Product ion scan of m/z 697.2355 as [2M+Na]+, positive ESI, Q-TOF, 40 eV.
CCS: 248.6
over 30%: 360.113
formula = C19H16FN3O2
rdbe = 13
